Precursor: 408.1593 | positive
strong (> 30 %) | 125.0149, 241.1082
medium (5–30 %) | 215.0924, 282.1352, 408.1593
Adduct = [M+H]+
Neutral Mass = 407.1513
Formula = C22H22ClN5O
Fragments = 282.1352 C15H16N5O+; 241.1082 C13H13N4O+; 125.0149 C7H6Cl+
Smiles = n1cnc(N2CCN(Cc3ccc(Cl)cc3)CC2)c2oc3nc(C)cc(C)c3c12
Instrument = Orbitrap ID-X
Collision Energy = NCE 30
